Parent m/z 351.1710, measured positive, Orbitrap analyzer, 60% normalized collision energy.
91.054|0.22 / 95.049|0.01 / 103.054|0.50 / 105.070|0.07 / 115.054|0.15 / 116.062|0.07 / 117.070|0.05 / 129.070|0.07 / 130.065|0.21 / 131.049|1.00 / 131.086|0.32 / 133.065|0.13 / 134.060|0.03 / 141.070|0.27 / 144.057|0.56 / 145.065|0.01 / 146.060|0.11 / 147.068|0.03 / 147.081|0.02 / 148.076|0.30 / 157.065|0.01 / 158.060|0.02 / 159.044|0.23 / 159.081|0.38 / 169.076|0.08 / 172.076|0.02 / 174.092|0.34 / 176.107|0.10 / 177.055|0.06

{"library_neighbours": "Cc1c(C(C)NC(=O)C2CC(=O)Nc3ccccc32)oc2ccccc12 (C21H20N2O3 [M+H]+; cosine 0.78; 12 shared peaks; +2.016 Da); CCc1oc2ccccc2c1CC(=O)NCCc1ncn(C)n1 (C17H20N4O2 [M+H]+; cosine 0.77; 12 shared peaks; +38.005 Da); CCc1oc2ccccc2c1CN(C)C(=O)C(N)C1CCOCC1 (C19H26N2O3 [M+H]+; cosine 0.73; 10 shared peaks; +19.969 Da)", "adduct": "[M+H]+", "formula": "C21H22N2O3", "fragments": "144.057 C10H8O+; 131.049 C9H7O+; 103.054 C8H7+", "rdbe": "12", "smiles": "NC(=O)c1ccccc1CCC(=O)N1Cc2ccc(O)cc2C2(CC2)C1"}
